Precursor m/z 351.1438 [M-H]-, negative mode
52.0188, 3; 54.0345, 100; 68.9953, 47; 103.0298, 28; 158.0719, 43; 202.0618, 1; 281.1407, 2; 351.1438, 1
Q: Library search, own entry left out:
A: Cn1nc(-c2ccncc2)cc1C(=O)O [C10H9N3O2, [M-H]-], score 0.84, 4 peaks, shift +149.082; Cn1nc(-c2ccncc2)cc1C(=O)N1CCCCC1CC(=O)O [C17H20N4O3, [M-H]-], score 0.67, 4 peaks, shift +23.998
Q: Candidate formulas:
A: C17H19F3N4O (-0.1 ppm), C12H25N4O6P (-0.3 ppm), C19H25FO3S (+0.7 ppm); 30 CHNOPSFCl formulas within 5 ppm
Q: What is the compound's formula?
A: C17H19F3N4O
Q: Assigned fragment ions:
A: 158.0719 C9H8N3-, 68.9953 CF3-
Q: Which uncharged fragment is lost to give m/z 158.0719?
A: C8H10F3NO
Q: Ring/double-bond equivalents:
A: 9
Q: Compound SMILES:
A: Cn1nc(-c2cccnc2)cc1C(=O)NC1(C(F)(F)F)CCCCC1
Q: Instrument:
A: Orbitrap ID-X
Q: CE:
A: NCE 45
